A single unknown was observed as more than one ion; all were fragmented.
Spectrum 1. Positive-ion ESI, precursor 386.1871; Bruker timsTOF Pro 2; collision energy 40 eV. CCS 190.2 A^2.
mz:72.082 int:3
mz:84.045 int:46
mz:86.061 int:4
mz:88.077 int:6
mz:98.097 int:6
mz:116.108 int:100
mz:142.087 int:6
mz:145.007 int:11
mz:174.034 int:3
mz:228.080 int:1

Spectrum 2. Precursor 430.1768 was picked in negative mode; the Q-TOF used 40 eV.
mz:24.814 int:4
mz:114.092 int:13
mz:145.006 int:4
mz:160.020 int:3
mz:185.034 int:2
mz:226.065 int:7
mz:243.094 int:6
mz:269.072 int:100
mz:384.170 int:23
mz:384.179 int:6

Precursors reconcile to 385.1798 from 386.1871 as [M+H]+, 385.1786 from 430.1768 as [M+HCOO]-.
Assigned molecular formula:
C16H27N5O4S
Assign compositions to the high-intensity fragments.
from the [M+H]+ precursor, 145.007 C4H5N2O2S+, 116.108 C6H14NO+, 98.097 C6H12N+, 88.077 C4H10NO+, 84.045 C4H6NO+
Output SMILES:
C(=O)(NC1CCN(S(=O)(=O)c2cnn(C)c2)CC1)N1CCCOCC1C
